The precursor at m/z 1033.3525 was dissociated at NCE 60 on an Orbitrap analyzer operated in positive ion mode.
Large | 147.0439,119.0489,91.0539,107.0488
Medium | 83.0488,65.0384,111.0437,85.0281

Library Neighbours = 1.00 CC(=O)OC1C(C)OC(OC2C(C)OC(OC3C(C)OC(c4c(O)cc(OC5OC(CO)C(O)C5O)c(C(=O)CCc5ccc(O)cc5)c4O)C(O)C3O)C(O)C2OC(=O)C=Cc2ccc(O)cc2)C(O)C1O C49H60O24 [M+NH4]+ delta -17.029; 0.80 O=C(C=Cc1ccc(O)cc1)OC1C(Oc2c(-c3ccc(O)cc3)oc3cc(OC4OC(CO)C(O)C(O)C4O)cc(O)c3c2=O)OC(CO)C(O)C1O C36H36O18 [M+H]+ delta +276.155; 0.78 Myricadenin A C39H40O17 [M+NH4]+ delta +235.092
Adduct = [M+H]+
Neutral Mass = 1032.3475
Formula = C49H60O24
Diagnostic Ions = 147.0439 = coumaroyl acylium; 107.0488 = hydroxybenzyl; 91.0539 = benzyl/tropylium
Class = Phenylpropanoids and polyketides > Flavonoids > Flavonoid glycosides
Smiles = CC(=O)OC1C(OC2C(C)OC(Oc3cc(O)c(C4OCC(O)C(O)C4OC4OC(C)C(O)C(O)C4O)c(O)c3C(=O)CCc3ccc(O)cc3)C(OC(=O)C=Cc3ccc(O)cc3)C2O)OC(C)C(O)C1O
